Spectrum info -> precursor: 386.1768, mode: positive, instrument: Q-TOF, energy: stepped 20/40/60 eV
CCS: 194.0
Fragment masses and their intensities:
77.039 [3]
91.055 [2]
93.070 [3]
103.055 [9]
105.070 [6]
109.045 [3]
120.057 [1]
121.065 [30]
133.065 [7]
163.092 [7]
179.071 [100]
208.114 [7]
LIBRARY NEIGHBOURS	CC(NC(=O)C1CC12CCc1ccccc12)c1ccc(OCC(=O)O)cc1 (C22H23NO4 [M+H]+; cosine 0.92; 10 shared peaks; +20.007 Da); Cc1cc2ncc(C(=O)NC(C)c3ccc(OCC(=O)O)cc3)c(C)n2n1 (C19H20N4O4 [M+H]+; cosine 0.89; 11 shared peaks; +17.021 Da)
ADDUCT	[M+H]+
FORMULA	C22H24FNO4
FRAGMENTS	208.114 C12H15FNO+, 163.092 C11H12F+, 133.065 C9H9O+, 121.065 C8H9O+, 105.070 C8H9+
RDBE	11
GROUPS	carboxylic acid, amide, benzene ring, aryl fluoride
SMILES	c1(OCC(=O)O)ccc(C(C)NC(=O)C2(c3ccc(F)cc3)CCCC2)cc1
